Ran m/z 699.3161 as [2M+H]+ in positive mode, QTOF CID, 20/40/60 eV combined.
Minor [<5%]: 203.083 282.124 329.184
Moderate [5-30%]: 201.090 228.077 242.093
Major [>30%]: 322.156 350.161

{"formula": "C19H19N5O2", "name": "3-[3-(but-3-yn-1-yl)-3H-diazirin-3-yl]-N-{9-oxo-1H,2H,3H,9H-pyrrolo[2,1-b]quinazolin-7-yl}propanamide", "smiles": "C#CCCC1(CCC(=O)Nc2ccc3nc4n(c(=O)c3c2)CCC4)N=N1"}
